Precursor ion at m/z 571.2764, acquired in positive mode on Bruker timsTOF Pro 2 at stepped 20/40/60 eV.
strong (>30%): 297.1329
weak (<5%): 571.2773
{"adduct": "[2M+Na]+", "neutral_mass": "274.1430", "formula": "C14H18N4O2"}
